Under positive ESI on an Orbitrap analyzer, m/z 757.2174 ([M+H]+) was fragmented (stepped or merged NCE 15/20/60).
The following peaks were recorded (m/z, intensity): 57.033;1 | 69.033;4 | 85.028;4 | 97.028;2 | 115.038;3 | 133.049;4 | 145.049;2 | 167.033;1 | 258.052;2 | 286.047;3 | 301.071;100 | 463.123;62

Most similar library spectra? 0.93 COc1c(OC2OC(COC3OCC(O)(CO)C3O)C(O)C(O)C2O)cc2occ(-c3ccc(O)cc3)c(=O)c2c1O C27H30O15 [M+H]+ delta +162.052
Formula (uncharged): C33H40O20
Elemental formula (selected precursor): C33H41O20+
Fragment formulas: 463.123 C22H23O11+; 301.071 C16H13O6+; 133.049 C5H9O4+; 85.028 C4H5O2+; 69.033 C4H5O+
Is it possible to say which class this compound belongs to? Phenylpropanoids and polyketides > Flavonoids
Structural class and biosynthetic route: Shikimates and Phenylpropanoids / Flavonoids / Flavonols
Molecular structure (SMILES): COc1cc(O)c2c(=O)c(OC3OC(CO)C(O)C(O)C3OC3OCC(O)(CO)C3O)c(-c3ccc(OC4OC(CO)C(O)C(O)C4O)cc3)oc2c1
Name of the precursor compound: Complanatoside b
Detected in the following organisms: Astragalus complanatus
